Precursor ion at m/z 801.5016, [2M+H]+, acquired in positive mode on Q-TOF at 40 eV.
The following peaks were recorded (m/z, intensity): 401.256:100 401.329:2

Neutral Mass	400.2474
Formula	C22H32N4O3
